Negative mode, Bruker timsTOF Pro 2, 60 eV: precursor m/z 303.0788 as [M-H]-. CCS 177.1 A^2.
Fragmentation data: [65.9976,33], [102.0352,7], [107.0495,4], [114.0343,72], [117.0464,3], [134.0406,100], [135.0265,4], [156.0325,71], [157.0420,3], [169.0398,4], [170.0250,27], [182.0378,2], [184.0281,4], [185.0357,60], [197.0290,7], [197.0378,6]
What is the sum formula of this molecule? C15H13FN2O4
Structure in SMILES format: O=C(O)C1CCN(C(=O)c2ncoc2-c2ccccc2F)C1
